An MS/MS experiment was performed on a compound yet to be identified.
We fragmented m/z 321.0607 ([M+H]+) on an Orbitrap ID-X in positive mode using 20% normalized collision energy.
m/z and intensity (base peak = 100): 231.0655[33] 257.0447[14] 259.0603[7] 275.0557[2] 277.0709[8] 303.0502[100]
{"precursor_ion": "C15H13O8+", "fragments": "303.0502 C15H11O7+; 277.0709 C14H13O6+; 259.0603 C14H11O5+; 257.0447 C14H9O5+; 231.0655 C13H11O4+", "formula": "C15H12O8", "rdbe": "10", "smiles": "COc1cc(O)c(C(=O)O)c(-c2c(C)cc(C(=O)O)oc2=O)c1", "name": "alternarian acid"}
